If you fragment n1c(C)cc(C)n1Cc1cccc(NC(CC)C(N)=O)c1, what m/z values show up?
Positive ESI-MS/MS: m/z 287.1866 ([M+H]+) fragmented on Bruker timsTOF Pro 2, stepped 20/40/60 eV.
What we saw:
147.1052|1.00
146.0974|0.87
191.1185|0.68
287.1871|0.46
242.1660|0.36
132.0818|0.31
91.0555|0.27
117.0589|0.15
131.0740|0.09
130.0661|0.06
90.0475|0.05
89.0397|0.03
163.1239|0.03
105.0708|0.03
115.0554|0.03
120.0826|0.02
